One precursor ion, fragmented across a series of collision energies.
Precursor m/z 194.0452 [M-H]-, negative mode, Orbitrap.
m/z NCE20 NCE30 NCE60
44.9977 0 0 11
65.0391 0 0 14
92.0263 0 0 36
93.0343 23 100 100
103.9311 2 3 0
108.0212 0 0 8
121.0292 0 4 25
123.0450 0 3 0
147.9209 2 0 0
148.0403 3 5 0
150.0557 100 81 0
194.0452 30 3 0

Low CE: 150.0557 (C8H8NO2-) most intense. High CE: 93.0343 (C6H5O-) most intense.
1. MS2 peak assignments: 150.0557 C8H8NO2-; 121.0292 C7H5O2-; 93.0343 C6H5O-; 92.0263 C6H4O-; 65.0391 C5H5-; 44.9977 CHO2-
2. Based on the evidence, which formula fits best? C9H9NO4
3. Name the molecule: 3-hydroxyhippuric acid
4. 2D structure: O=C(O)CNC(=O)c1cccc(O)c1
